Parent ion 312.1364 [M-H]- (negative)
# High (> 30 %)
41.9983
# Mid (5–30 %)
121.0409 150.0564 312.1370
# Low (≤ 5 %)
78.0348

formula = C17H19N3O3
fragments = 150.0564 C8H8NO2-, 121.0409 C6H5N2O-, 41.9983 CNO-
diagnostic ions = 41.9983 = cyanate
smiles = O(C)c1cccc(C(=O)NCCCNC(=O)c2ccncc2)c1
instrument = Orbitrap ID-X
collision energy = NCE 45%
